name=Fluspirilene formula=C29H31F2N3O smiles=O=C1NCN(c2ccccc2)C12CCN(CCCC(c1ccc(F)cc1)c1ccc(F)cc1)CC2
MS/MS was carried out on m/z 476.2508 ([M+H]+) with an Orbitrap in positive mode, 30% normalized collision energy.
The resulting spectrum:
major [30-100%]: 98.0594
moderate [5-30%]: 106.0645, 274.1397, 342.1661, 371.1924, 476.2510
minor [0-5%]: 246.1285
